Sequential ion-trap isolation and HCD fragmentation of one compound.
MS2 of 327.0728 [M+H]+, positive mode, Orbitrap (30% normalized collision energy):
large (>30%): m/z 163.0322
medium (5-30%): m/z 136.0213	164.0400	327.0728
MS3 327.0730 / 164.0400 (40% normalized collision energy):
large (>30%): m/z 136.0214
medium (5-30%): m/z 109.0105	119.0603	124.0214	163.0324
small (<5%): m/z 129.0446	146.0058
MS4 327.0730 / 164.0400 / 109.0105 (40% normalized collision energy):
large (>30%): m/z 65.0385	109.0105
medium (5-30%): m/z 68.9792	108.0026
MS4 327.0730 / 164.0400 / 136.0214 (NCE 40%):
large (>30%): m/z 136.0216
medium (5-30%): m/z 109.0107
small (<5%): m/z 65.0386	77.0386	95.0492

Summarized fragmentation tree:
C16H15N4S2+, minus C8H7N2S gives C8H8N2S+, minus C2H3N2 gives C6H5S+
C16H15N4S2+, minus C8H7N2S gives C8H8N2S+, minus CH2N gives C7H6NS+
Q: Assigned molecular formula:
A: C16H14N4S2
Q: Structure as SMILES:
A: c1ccc2c(c1)N=C(NNC1=Nc3ccccc3SC1)CS2
